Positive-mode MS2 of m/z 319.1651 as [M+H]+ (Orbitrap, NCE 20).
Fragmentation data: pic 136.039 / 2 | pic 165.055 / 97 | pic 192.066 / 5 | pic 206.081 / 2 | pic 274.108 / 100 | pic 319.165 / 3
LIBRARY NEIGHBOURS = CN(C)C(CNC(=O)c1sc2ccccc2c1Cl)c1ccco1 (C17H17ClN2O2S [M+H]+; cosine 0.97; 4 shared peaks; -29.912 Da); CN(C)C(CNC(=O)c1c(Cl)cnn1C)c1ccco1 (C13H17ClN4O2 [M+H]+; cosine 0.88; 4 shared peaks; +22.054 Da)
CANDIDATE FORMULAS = C17H22N2O4 (-0.4 ppm), C10H22N8O2S (-2.6 ppm), C12H25F3N2O2S (-3.3 ppm), C18H18N6 (-4.6 ppm); 18 CHNOPSFCl formulas within 5 ppm
FORMULA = C17H22N2O4
PRECURSOR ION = C17H23N2O4+
FRAGMENTS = 274.108 C15H16NO4+, 192.066 C10H10NO3+, 165.055 C9H9O3+
SMILES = COc1cc(OC)cc(C(=O)NCC(c2ccco2)N(C)C)c1
